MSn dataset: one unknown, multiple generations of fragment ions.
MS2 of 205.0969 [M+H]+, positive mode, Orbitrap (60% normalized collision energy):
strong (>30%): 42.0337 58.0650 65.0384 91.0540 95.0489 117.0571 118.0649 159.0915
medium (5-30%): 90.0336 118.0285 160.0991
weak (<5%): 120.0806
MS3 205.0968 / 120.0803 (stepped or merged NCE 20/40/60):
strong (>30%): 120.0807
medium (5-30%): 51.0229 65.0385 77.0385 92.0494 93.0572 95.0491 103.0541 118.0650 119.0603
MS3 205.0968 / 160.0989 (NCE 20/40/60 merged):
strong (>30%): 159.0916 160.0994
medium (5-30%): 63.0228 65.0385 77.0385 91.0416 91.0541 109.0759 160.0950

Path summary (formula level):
C11H13N2O2+, minus C3H3NO2 gives C8H10N+
C11H13N2O2+, minus CHO2 gives C10H12N2+
1. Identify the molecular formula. C11H12N2O2
2. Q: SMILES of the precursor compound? c1(N2CCC(C)=N2)ccc(C(=O)O)cc1
